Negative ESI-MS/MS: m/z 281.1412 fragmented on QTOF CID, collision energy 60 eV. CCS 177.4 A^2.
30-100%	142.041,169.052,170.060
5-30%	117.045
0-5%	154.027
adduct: [M-H]-
candidate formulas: C8H20ClFN8 (+0.5 ppm), C16H18N4O (+1.5 ppm), C12H26O5S (-5.7 ppm), C13H24F2O2S (+7.0 ppm), C10H23ClN4O3 (+9.2 ppm); 19 CHNOPSFCl formulas within 10 ppm
formula: C16H18N4O
smiles: C(CCc1nc(-c2cc(C)c3[nH]cnc3c2)no1)C1CC1
